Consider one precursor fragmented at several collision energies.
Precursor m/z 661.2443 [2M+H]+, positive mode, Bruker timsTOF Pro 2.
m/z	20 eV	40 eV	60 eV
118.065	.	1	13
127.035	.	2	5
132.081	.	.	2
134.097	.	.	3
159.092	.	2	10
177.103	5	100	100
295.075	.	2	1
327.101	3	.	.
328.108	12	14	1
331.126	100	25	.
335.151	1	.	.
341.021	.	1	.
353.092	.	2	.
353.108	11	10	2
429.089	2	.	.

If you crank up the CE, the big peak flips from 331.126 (C18H17F2N2O2+) to 177.103 (C10H13N2O+).
formula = C18H16F2N2O2
smiles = CC1CN(C(=O)Cc2c(F)cccc2F)c2ccccc2C(=O)N1
